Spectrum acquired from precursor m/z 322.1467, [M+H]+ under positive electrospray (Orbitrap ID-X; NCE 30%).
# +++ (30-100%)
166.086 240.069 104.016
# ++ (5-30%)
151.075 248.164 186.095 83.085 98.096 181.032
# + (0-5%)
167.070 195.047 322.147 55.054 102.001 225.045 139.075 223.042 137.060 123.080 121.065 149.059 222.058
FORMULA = C17H23NO3S
SMILES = COc1ccc(OC)c(C2SCC(=O)N2C2CCCCC2)c1
NAME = 3-cyclohexyl-2-(2,5-dimethoxyphenyl)-1,3-thiazolidin-4-one
